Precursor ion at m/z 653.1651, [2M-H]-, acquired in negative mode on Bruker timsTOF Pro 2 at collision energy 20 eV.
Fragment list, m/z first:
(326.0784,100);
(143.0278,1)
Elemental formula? C14H15F2N3O2S
